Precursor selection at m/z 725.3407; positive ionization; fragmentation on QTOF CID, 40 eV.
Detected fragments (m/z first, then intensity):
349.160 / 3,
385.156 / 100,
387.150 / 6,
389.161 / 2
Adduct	[2M+H]+
Formula	C19H26N2O3S
Precursor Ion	C38H53N4O6S2+
